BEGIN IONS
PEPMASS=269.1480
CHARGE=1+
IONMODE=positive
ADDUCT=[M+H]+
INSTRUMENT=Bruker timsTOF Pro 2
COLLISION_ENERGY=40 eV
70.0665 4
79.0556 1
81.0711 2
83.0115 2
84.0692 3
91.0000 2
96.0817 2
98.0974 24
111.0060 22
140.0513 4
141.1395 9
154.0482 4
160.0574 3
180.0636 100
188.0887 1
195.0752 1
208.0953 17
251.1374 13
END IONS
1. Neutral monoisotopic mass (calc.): 268.1399
2. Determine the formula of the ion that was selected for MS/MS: C11H20F3N2O2+
3. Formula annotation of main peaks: 251.1374 C11H18F3N2O+, 208.0953 C9H13F3NO+, 180.0636 C7H9F3NO+, 111.0060 C3H2F3O+, 98.0974 C6H12N+
4. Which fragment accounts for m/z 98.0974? C6H12N+
5. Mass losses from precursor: H2O (water) to 251.1374
6. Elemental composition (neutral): C11H19F3N2O2
7. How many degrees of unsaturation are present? 2
8. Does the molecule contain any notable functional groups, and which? amide; alcohol; tertiary amine; piperazine; trifluoromethyl
9. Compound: 3,3,3-trifluoro-1-[4-(2-hydroxy-2-methylpropyl)piperazin-1-yl]propan-1-one
10. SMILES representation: CC(C)(O)CN1CCN(C(=O)CC(F)(F)F)CC1
